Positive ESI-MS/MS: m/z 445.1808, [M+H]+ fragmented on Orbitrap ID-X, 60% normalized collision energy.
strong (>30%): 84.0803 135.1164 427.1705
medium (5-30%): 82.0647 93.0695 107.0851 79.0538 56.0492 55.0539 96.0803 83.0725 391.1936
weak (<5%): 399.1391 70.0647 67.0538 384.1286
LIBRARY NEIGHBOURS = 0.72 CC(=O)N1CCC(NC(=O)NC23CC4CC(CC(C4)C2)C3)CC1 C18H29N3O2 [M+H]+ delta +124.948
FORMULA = C25H30Cl2N2O
NEUTRAL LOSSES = H2O (water) to 427.1705
DIAGNOSTIC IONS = 84.0803 = tetrahydropyridinium (piperidine type)
SMILES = OC(c1cc(C23CC4CC(CC(C4)C2)C3)nc2c(Cl)cc(Cl)cc12)C1CCCCN1
